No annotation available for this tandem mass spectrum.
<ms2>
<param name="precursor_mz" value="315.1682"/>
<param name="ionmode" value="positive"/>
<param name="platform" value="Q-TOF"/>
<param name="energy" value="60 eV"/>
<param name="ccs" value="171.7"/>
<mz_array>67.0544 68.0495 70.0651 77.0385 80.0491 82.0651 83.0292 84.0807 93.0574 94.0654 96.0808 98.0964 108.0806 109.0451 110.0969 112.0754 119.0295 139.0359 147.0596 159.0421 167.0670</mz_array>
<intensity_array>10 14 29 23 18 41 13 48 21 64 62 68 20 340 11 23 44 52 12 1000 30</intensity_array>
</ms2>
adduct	[M+H]+
formula	C16H21F3N2O
smiles	NC(=O)C1CCN(CCCc2ccc(C(F)(F)F)cc2)CC1
